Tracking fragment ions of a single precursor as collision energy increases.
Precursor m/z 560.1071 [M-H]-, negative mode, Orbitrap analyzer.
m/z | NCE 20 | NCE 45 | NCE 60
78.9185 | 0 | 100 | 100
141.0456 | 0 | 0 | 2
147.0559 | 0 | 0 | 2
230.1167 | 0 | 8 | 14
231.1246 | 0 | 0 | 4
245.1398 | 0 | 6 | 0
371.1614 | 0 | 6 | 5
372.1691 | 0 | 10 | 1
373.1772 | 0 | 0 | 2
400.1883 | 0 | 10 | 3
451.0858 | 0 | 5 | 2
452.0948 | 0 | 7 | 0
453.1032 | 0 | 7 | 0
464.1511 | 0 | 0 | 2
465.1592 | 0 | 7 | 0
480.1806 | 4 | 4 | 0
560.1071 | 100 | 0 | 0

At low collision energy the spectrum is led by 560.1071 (C23H27BrN7O3S-); at high energy, 78.9185 (Br-) takes over.
1. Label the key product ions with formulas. 78.9185 Br-
2. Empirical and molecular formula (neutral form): C23H28BrN7O3S
3. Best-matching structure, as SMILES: N(c1ccccc1S(=O)(=O)NC)c1nc(Nc2ccc(N3CCN(C)CC3)cc2OC)ncc1Br
4. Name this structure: ALK inhibitor 1
